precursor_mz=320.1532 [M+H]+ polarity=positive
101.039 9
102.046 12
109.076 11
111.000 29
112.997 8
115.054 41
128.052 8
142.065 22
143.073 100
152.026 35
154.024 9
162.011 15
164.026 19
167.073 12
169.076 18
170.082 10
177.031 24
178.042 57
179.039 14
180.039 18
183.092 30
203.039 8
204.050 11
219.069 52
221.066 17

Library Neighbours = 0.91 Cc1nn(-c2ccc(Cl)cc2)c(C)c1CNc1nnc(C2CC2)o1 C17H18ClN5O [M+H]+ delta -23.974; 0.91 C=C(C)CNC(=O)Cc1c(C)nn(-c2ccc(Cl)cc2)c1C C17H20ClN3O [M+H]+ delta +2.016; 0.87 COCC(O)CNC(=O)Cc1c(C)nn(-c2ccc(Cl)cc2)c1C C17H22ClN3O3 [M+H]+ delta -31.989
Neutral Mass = 319.1451
Candidate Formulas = C9H24Cl2FN7 (+1.6 ppm), C17H22ClN3O (+2.5 ppm), C12H22ClF4N3 (+6.5 ppm), C20H18FN3 (-8.0 ppm); 33 CHNOPSFCl formulas within 10 ppm
Formula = C17H22ClN3O
Precursor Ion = C17H23ClN3O+
Fragments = 219.069 C12H12ClN2+; 203.039 C11H8ClN2+; 183.092 C12H11N2+; 169.076 C11H9N2+; 167.073 C12H9N+; 111.000 C6H4Cl+; 109.076 C6H9N2+
Groups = amide; benzene ring; pyrazole; aryl chloride
Smiles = Cc1nn(-c2ccc(Cl)cc2)c(C)c1CC(=O)NCC(C)C
Name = 2-[1-(4-chlorophenyl)-3,5-dimethyl-1H-pyrazol-4-yl]-N-(2-methylpropyl)acetamide
Instrument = Bruker timsTOF Pro 2
Collision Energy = 60 eV
Ccs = 185.1
